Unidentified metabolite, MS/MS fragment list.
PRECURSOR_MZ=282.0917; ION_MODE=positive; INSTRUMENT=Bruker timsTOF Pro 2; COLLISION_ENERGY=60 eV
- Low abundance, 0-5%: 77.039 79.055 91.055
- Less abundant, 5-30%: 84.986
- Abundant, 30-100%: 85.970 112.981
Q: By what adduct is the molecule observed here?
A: [M+H]+
Q: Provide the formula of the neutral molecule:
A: C12H15N3O3S
Q: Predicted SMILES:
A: C12(CCC1)CC(CC(=O)O)N(C(=O)c1cnsn1)C2
